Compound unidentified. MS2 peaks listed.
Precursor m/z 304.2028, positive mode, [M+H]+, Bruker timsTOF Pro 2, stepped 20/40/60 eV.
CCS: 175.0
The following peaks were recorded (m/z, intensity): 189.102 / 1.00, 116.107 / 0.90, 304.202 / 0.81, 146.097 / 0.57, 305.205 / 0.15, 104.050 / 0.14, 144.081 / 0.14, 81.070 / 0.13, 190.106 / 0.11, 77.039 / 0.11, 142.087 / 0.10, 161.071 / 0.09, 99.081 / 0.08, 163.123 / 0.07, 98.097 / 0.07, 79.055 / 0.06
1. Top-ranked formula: C17H25N3O2
2. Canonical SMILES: CC1CCN(C(=O)NC2CCN(c3ccccc3)C2)C1CO
